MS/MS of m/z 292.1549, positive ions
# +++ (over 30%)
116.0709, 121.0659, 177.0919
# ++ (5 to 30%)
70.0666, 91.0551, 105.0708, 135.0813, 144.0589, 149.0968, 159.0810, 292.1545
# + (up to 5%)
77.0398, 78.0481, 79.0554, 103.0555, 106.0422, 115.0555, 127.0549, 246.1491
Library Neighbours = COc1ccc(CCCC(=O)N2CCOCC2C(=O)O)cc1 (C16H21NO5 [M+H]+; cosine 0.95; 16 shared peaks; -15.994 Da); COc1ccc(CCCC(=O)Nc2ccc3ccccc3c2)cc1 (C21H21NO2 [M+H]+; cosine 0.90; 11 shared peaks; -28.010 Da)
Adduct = [M+H]+
Neutral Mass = 291.1471
Formula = C16H21NO4
Groups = carboxylic acid; amide; methoxy; benzene ring; pyrrolidine
Smiles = COc1ccc(CCCC(=O)N2CCCC2C(=O)O)cc1
Instrument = Bruker timsTOF Pro 2
Collision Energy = stepped 20/40/60 eV
Ccs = 161.8
